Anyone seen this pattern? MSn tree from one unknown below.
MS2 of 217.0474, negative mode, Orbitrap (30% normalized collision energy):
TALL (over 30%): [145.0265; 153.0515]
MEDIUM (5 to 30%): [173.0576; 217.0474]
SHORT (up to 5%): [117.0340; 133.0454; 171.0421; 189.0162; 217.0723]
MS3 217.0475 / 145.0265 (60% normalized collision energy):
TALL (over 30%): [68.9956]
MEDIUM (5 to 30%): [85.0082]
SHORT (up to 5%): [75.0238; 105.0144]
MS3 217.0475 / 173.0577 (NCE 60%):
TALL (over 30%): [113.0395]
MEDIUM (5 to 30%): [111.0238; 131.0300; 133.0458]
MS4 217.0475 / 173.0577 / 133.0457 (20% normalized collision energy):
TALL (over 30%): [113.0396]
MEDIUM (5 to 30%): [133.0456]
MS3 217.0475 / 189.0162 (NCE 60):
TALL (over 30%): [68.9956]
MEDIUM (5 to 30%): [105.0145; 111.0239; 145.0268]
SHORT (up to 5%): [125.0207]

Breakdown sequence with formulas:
C10H8F3O2-, minus C3H4O2 gives C7H4F3-
C10H8F3O2-, minus CO2 gives C9H8F3-, minus F2H2 gives C9H6F-
C10H8F3O2-, minus C2H4 gives C8H4F3O2-
- What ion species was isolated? [M-H]-
- Elemental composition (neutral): C10H9F3O2
- Report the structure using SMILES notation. FC(F)(F)c1ccc(CCC(=O)O)cc1
